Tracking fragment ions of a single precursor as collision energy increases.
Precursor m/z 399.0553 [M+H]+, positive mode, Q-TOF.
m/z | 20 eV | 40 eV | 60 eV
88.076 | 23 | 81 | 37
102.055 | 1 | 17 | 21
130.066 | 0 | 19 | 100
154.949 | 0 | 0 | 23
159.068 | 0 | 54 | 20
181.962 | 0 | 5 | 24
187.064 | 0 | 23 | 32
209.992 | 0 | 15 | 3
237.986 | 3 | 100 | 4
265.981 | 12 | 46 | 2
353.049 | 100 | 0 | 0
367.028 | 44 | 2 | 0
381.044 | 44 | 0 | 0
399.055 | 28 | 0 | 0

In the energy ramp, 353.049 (C15H18BrN2O3+) starts as the base peak and 130.066 (C9H8N+) ends as it.
Q: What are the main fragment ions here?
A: 381.044 C16H18BrN2O4+; 367.028 C15H16BrN2O4+; 353.049 C15H18BrN2O3+; 237.986 C10H9BrNO+; 209.992 C9H9BrN+; 187.064 C11H9NO2+; 181.962 C7H5BrN+; 159.068 C10H9NO+
Q: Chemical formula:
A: C16H19BrN2O5
Q: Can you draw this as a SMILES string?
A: COCCN(CC(=O)O)C(=O)C1CCN(c2ccccc2Br)C1=O
